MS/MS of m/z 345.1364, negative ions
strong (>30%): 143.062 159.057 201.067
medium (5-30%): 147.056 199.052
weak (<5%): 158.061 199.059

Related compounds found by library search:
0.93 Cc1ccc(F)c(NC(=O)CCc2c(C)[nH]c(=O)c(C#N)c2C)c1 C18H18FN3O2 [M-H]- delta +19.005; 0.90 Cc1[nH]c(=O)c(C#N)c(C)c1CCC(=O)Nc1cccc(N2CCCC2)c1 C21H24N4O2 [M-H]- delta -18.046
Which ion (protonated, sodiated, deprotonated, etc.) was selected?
[M-H]-
Possible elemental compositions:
C14H24Cl2N6 (-0.8 ppm), C20H18N4O2 (+2.0 ppm), C14H28F2O3S2 (-3.2 ppm), C15H19ClN8 (+4.5 ppm); 73 CHNOPSFCl formulas within 10 ppm
Chemical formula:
C20H18N4O2
Main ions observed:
201.067 C11H9N2O2-; 199.052 C11H7N2O2-; 159.057 C9H7N2O-; 147.056 C8H7N2O-; 143.062 C9H7N2-
Structure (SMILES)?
Cc1[nH]c(=O)c(C#N)c(C)c1CCC(=O)Nc1cccc2cccnc12
Proposed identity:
3-(5-cyano-2,4-dimethyl-6-oxo-1,6-dihydropyridin-3-yl)-N-(quinolin-8-yl)propanamide
MS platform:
Bruker timsTOF Pro 2
CE:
40 eV
Collision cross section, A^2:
177.0
